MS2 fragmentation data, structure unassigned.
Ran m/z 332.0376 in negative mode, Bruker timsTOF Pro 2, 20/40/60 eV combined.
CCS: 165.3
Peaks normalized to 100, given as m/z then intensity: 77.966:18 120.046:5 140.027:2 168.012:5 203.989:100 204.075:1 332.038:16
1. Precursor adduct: [M-H]-
2. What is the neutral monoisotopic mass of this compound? 333.0438
3. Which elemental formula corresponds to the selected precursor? C13H15ClNO5S-
4. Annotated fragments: 203.989 C7H7ClNO2S-; 168.012 C7H6NO2S-; 77.966 NO2S-
5. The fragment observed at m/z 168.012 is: C7H6NO2S-
6. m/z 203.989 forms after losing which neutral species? C6H8O3
7. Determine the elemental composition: C13H16ClNO5S
8. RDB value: 6
9. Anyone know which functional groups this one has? carboxylic acid, sulfonamide, benzene ring, aryl chloride
10. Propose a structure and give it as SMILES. Cc1cccc(Cl)c1S(=O)(=O)NC1(CC(=O)O)CCOC1
